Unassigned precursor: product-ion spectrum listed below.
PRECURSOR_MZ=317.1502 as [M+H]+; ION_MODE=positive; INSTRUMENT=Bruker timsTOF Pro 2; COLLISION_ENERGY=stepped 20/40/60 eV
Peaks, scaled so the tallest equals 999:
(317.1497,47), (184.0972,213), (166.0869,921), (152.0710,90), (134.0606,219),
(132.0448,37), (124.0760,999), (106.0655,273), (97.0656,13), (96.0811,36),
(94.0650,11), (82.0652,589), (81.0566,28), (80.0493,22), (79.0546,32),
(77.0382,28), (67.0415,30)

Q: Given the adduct [M+H]+, what is the neutral mass? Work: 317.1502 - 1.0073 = 316.1429 Da.
My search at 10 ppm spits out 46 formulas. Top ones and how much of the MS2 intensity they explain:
C14H21FN2O5 -1.7 ppm, 97%
C17H20N2O4 +1.9 ppm, 98%
C11H21N6O3P +5.2 ppm, 98%
C10H17FN8O3 +6.8 ppm, 98%
Rather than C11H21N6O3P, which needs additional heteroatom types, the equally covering C17H20N2O4 is selected (+1.9 ppm, RDBE 9).
Fragment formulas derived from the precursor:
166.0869 C9H12NO2+, loss of C8H9NO2
152.0710 C8H10NO2+, loss of C9H11NO2
134.0606 C8H8NO+, loss of C9H13NO3
132.0448 C8H6NO+, loss of C9H15NO3
124.0760 C7H10NO+, loss of C10H11NO3
106.0655 C7H8N+, loss of C10H13NO4
96.0811 C6H10N+, loss of C11H11NO4
82.0652 C5H8N+, loss of C12H13NO4
79.0546 C6H7+, loss of C11H14N2O4
Assigned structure Cc1noc(C)c1C(C)CC(=O)Nc1ccccc1CC(=O)O; molecular formula C17H20N2O4.
